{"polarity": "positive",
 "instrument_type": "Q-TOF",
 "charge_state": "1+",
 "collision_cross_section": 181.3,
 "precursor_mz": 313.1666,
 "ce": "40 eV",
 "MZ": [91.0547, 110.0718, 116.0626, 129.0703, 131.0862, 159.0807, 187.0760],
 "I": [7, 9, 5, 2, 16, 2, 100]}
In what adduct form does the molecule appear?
[M+H]+
Composition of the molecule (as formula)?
C17H20N4O2
In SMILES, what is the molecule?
CCn1cnnc1CNC(=O)c1oc2c(C)ccc(C)c2c1C
